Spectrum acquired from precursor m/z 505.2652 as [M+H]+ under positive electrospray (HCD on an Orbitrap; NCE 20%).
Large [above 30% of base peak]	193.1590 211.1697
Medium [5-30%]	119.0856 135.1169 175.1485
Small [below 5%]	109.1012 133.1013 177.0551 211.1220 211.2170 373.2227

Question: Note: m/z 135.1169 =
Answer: C10H15+
Question: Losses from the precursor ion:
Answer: C5H8O4 (an anhydropentose) to 373.2227
Question: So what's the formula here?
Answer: C24H40O11
Question: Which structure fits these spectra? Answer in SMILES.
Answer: CC1=CC(=O)CC(C)(C)C1CCC(C)OC1OC(COC2OCC(O)C(O)C2O)C(O)C(O)C1O
